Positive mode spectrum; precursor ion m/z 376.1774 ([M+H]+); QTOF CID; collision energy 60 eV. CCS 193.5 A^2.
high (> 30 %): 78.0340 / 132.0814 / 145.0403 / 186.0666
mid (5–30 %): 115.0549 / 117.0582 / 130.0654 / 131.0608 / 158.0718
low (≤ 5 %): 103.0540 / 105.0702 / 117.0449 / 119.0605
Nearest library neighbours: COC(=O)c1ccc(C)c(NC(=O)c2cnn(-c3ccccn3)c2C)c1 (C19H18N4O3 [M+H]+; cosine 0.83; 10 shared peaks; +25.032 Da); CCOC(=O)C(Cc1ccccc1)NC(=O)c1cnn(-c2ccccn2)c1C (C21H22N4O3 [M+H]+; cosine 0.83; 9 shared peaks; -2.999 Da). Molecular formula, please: C21H21N5O2. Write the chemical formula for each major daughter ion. 186.0666 C10H8N3O+, 145.0403 C8H5N2O+, 132.0814 C9H10N+, 117.0582 C8H7N+, 78.0340 C5H4N+. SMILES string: c1ccc(NC(C)=O)c2c1CN(C(=O)c1cnn(-c3ccccn3)c1C)CC2.
